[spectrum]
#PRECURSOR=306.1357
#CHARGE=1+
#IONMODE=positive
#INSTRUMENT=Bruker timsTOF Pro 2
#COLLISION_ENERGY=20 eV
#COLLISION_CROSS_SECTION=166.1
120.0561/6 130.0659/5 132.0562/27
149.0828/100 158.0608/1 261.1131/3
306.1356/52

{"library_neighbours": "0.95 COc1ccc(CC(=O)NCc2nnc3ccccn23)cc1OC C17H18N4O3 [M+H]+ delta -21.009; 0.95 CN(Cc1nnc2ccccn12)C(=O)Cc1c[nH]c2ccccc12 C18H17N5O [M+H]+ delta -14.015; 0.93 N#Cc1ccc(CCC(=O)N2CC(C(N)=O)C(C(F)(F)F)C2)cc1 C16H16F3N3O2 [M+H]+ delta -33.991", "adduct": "[M+H]+", "neutral_mass": "305.1277", "formula": "C17H15N5O", "fragments": "149.0828 C7H9N4+, 132.0562 C7H6N3+, 120.0561 C6H6N3+", "diagnostic_ions": "130.0659 = indolylmethyl (quinolinium)", "smiles": "O=C(Cc1c[nH]c2ccccc12)NCc1nnc2ccccn12", "name": "2-(1H-indol-3-yl)-N-({[1,2,4]triazolo[4,3-a]pyridin-3-yl}methyl)acetamide"}
